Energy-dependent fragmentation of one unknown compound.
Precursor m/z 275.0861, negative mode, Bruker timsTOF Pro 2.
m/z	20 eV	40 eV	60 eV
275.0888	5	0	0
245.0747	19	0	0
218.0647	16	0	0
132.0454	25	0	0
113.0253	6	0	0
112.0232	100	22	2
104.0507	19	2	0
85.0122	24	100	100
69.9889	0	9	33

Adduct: [M-H]-
Fragments: 245.0747 C13H13N2OS-, 132.0454 C8H6NO-, 112.0232 C5H6NS-, 104.0507 C7H6N-
Formula: C14H16N2O2S
Smiles: CCc1ncsc1C(=O)NC(CO)c1ccccc1
Name: 4-ethyl-N-(2-hydroxy-1-phenylethyl)-1,3-thiazole-5-carboxamide
